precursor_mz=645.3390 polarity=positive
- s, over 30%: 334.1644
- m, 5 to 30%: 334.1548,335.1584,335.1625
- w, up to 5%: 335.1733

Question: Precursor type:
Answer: [2M+Na]+
Question: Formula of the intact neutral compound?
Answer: C17H21N5O
Question: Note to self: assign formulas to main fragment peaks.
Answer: 334.1644 C17H21N5NaO+
Question: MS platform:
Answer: Bruker timsTOF Pro 2
Question: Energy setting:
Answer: 40 eV
Question: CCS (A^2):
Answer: 244.6
